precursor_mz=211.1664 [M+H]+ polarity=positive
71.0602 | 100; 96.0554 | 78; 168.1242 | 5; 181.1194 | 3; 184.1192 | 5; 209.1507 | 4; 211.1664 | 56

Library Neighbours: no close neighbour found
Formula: C9H18N6
Rdbe: 4
Class: Organic nitrogen compounds > Organonitrogen compounds > Amines
Smiles: CN(C)c1nc(N(C)C)nc(N(C)C)n1
Name: altretamine
Instrument: Orbitrap ID-X
Collision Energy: NCE 45%
